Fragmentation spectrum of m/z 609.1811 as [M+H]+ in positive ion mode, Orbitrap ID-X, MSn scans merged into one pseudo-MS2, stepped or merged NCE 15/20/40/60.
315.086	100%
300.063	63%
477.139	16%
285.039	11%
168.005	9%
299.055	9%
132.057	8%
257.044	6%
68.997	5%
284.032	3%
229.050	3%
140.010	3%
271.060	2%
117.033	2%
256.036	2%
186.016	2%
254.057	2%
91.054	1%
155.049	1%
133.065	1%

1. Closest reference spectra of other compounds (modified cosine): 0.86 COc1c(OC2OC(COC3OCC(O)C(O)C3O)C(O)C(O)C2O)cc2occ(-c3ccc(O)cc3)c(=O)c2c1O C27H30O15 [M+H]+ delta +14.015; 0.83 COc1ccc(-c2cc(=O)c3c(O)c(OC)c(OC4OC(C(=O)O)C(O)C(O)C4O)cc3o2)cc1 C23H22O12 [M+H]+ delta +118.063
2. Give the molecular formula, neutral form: C28H32O15
3. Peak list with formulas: 477.139 C23H25O11+, 315.086 C17H15O6+, 300.063 C16H12O6+
4. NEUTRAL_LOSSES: C5H8O4 (an anhydropentose) to 477.139
5. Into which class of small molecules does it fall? Phenylpropanoids and polyketides / Isoflavonoids
6. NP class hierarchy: Shikimates and Phenylpropanoids > Isoflavonoids
7. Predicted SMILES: COc1ccc(-c2coc3cc(OC4OC(COC5OCC(O)C(O)C5O)C(O)C(O)C4O)c(OC)c(O)c3c2=O)cc1
8. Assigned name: Kakkalide
9. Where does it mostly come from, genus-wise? Pueraria
